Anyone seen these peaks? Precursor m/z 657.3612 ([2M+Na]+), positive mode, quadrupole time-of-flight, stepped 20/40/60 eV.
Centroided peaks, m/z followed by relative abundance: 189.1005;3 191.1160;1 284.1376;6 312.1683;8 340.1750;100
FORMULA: C16H23N5O2
SMILES: CN1CCC2(CCN(C(=O)Cn3cc(C4CC4)nn3)CC2)C1=O
